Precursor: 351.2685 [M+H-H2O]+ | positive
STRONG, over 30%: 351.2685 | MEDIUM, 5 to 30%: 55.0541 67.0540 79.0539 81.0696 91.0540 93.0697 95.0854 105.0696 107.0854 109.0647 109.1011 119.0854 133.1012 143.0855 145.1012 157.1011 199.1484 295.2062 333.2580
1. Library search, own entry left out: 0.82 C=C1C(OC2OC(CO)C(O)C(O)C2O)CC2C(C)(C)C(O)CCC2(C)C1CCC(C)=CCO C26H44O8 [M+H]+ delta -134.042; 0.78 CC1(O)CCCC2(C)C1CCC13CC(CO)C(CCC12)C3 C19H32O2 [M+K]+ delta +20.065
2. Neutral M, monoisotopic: 368.2715
3. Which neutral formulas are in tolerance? C17H38ClFN4O (-0.1 ppm), C25H36O2 (+0.7 ppm), C15H34F2N6O2 (+1.8 ppm); 11 CHNOPSFCl formulas within 5 ppm
4. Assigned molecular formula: C25H36O2
5. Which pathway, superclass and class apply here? Terpenoids / Sesterterpenoids / Ophiobolane sesterterpenoids
6. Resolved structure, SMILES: CC(C)=CC=CC(C)C1CCC2(C)CC3C(C)=CC(=O)C3C(CO)=CCC12
7. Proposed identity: (6a)-21,21-O-dihydroophiobolin G
8. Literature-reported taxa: Aspergillus ustus, Aspergillus insuetus
9. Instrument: Orbitrap ID-X
10. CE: stepped or merged NCE 20/30/60
